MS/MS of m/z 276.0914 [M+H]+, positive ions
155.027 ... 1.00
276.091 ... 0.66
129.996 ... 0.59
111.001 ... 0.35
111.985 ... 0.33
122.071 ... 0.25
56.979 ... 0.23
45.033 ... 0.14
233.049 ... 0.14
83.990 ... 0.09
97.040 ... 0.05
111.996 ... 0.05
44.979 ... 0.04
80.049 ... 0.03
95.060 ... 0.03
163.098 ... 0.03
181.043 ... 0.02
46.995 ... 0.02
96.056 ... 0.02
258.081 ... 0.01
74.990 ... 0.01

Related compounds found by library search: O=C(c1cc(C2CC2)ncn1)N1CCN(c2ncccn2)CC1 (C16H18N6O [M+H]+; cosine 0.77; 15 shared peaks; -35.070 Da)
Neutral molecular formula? C12H13N5OS
2D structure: N1(c2ncccn2)CCN(C(=O)c2cscn2)CC1
Instrument: Orbitrap ID-X, MSn scans merged into one pseudo-MS2
CE: stepped or merged NCE 20/30/40/60
